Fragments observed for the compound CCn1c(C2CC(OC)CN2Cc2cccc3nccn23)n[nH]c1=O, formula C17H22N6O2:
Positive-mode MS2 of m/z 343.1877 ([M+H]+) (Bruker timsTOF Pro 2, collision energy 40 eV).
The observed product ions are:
86.0607|0.11 / 119.0614|0.80 / 131.0615|1.00 / 132.0690|0.50 / 140.0827|0.07 / 146.0729|0.04 / 158.0721|0.05 / 159.0804|0.12 / 164.0829|0.16 / 184.0935|0.13 / 185.0963|0.13 / 193.1097|0.05 / 225.1356|0.08 / 230.1297|0.08 / 311.1618|0.04 / 343.1889|0.13.
CCS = 174.7
